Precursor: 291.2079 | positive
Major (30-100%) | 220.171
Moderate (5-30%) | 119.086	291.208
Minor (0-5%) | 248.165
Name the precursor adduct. [M+H]+
Identify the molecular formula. C17H26N2O2
Best-matching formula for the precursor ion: C17H27N2O2+
Peak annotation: 248.165 C15H22NO2+, 220.171 C14H22NO+, 119.086 C9H11+
What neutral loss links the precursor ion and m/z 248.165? C2H5N
Predicted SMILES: Cc1ccc(CCN(CC2CCCO2)C(=O)C(C)N)cc1
Compound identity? (2R)-2-amino-N-[2-(4-methylphenyl)ethyl]-N-[(oxolan-2-yl)methyl]propanamide
Instrument: Bruker timsTOF Pro 2
Which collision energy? 20 eV
Collision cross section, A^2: 171.1
